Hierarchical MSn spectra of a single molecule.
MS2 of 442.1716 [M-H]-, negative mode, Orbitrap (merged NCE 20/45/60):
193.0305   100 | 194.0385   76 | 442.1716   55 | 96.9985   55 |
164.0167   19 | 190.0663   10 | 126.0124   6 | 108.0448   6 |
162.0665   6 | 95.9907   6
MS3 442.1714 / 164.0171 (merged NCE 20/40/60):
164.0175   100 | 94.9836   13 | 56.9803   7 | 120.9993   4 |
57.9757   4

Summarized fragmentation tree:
C22H25FN5O2S-, minus C14H19FN4O gives C8H6NOS-
Neutral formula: C22H26FN5O2S. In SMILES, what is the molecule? O=C(Nc1ccc(SCCCC(=O)N2CCN(c3ccccc3F)CC2)nn1)C1CC1.
